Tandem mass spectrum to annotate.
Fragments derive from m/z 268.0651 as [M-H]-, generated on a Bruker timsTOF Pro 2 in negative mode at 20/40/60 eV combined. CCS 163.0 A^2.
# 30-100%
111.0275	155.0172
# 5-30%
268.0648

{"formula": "C12H15NO4S", "groups": "carboxylic acid, amide, morpholine, thiophene", "smiles": "Cc1cc(C(=O)N2CCOCC2C(=O)O)c(C)s1"}
